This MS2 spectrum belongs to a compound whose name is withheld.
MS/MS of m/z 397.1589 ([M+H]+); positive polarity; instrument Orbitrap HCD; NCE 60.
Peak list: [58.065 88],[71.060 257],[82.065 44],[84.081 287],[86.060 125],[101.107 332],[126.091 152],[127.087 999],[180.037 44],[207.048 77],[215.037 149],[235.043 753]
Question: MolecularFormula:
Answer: C17H19F3N6O2
Question: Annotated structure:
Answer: CC(=O)N1CCN(C(=O)Nc2ccn(-c3ncccc3C(F)(F)F)n2)C(C)C1
Question: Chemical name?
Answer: 4-acetyl-2-methyl-N-{1-[3-(trifluoromethyl)pyridin-2-yl]-1H-pyrazol-3-yl}piperazine-1-carboxamide
